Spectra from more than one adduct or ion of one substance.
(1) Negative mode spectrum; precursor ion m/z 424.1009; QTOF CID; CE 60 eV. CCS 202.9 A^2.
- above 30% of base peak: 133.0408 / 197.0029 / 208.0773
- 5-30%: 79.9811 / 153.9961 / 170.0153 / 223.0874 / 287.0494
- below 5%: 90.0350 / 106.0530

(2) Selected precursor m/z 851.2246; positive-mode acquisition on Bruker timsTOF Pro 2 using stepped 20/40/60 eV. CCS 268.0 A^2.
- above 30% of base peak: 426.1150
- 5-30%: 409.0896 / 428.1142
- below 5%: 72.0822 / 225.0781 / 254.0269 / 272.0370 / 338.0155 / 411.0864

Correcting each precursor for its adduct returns 425.1082 from 424.1009 as [M-H]-, 425.1087 from 851.2246 as [2M+H]+.
- Molecular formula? C18H23N3O5S2
- Fragment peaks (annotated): from the [M-H]- precursor, 208.0773 C14H10NO-, 197.0029 C7H5N2O3S-, 170.0153 C6H6N2O2S-, 153.9961 C6H4NO2S-, 79.9811 H2NO2S-
- Which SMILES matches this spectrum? CCN(CC)S(=O)(=O)c1cc(C(=O)Nc2cccc(S(N)(=O)=O)c2)ccc1C
